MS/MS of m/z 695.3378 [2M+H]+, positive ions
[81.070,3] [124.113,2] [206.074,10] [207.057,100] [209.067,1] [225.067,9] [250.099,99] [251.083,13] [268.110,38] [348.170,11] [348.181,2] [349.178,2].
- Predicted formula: C18H22FN3O3
- Compound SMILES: O=C1NCCN1c1ccc(F)c(C(=O)N2CCOCC23CCCC3)c1
- Instrument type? Bruker timsTOF Pro 2
- Energy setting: 60 eV
- Collision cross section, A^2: 247.4
